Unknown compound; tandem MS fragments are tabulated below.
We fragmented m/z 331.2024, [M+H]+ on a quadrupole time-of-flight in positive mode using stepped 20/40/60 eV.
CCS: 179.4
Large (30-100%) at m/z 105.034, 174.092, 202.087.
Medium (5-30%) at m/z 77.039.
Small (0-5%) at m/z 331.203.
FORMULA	C19H26N2O3
SMILES	CCC(NC(=O)C1CCCN1C(=O)c1ccccc1)C1CCCO1
